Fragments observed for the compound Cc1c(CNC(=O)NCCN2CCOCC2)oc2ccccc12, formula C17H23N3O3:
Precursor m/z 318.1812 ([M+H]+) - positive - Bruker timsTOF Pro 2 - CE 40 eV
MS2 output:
87.056	3 "C3H7N2O+"
114.092	18 "C6H12NO+"
115.055	4 "C9H7+"
145.065	100 "C10H9O+"
157.098	14 "C7H13N2O2+"
CCS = 175.6
